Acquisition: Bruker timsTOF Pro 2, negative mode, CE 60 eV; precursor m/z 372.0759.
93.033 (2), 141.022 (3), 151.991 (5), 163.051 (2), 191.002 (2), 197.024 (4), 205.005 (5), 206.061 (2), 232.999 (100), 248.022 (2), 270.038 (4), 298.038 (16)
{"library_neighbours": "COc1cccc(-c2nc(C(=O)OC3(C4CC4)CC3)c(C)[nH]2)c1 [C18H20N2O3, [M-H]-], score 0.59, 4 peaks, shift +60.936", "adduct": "[M-H]-", "neutral_mass": "373.0829", "formula": "C18H16ClN3O4", "fragments": "298.038 C15H9ClN3O2-", "smiles": "COc1ccc(Cl)cc1-c1cc(NC(=O)c2occ3c2CCOC3)[nH]n1"}
